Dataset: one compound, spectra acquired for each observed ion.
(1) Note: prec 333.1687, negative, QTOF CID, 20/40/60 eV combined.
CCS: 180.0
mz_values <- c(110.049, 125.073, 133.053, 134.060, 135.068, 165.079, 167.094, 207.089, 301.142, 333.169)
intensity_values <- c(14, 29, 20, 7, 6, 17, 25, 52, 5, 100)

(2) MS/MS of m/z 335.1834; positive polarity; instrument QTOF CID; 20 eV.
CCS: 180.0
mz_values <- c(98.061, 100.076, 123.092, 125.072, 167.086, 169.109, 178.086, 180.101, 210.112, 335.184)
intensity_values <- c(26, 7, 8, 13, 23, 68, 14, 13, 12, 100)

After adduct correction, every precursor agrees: 334.1760 from 333.1687 as [M-H]-, 334.1761 from 335.1834 as [M+H]+.
Composition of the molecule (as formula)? C15H22N6O3. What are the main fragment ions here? from the [M+H]+ precursor, 169.109 C7H13N4O+, 125.072 C6H9N2O+, 123.092 C7H11N2+, 100.076 C5H10NO+, 98.061 C5H8NO+. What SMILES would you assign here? COC1CC(c2ncn[nH]2)N(C(=O)COc2c(C)nn(C)c2C)C1.
